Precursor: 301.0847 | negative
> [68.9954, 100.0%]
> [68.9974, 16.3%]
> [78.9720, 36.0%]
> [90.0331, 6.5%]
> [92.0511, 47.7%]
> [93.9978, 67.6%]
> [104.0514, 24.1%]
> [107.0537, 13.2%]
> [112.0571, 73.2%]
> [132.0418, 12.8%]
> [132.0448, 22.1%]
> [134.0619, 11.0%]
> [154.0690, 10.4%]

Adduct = [M-H]-
Candidate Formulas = C12H21ClF2O2S (+0.3 ppm), C9H16F2N2O7 (-1.9 ppm), C10H17F3N2O3S (+2.6 ppm); 52 CHNOPSFCl formulas within 10 ppm
Formula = C10H17F3N2O3S
Fragments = 112.0571 C6H7FN-, 93.9978 CH4NO2S-, 92.0511 C6H6N-, 78.9720 HNO2S-, 68.9954 CF3-
Smiles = CS(=O)(=O)NCCC(=O)N1CCCC(C(F)(F)F)C1
Name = N-{3-oxo-3-[3-(trifluoromethyl)piperidin-1-yl]propyl}methanesulfonamide
Instrument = Bruker timsTOF Pro 2
Collision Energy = 60 eV
Ccs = 159.9
